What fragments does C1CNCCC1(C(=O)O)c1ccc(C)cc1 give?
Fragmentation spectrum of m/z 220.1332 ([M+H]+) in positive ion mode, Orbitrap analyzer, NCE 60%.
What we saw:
42.034:100 56.049:61 105.070:22 117.070:10 145.101:8 119.085:7 130.077:4 91.054:4
